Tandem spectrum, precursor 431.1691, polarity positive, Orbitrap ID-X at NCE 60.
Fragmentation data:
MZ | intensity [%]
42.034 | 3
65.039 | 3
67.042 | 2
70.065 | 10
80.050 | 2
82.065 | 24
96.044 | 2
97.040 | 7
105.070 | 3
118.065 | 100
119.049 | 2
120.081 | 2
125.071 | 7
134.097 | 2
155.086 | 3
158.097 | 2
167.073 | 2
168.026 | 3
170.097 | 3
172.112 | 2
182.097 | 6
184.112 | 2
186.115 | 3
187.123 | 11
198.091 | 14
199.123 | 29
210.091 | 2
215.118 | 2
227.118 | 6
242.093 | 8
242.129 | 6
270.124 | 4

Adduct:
[M+H]+
Molecule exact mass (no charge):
430.1617
Precursor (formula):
C22H22F3N4O2+
For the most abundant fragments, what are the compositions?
199.123 C13H15N2+, 118.065 C8H8N+, 82.065 C5H8N+
Give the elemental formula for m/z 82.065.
C5H8N+
Product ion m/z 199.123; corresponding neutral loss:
C9H7F3N2O2
Composition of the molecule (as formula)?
C22H21F3N4O2
DBE:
13
Identify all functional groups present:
lactam, urea, benzene ring, piperidine, trifluoromethyl
Which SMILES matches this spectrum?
C1(c2cccc(C)c2)=NC2(CCN(C(=O)Nc3ccccc3C(F)(F)F)CC2)NC1=O
